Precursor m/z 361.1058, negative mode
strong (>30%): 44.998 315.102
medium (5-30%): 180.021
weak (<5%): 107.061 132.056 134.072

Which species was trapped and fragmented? [M+HCOO]-
Give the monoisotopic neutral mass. 316.1091
Candidate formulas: C15H21ClO5 (-0.5 ppm), C17H12N6O (+1.1 ppm), C16H22ClFOS (+3.8 ppm), C15H17N4O2P (-4.2 ppm), C16H17ClN4O (-4.7 ppm); 31 CHNOPSFCl formulas within 5 ppm
Based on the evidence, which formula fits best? C16H17ClN4O
Annotated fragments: 315.102 C16H16ClN4O-, 180.021 C9H7ClNO-
Can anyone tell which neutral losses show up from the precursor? CH2O2 (formic acid from the adduct) to 315.102
How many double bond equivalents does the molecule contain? 10
Structure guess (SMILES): CC(NC(=O)N1CCc2nccnc2C1)c1cccc(Cl)c1
Instrument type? Orbitrap ID-X
Energy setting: NCE 15/20/60 merged
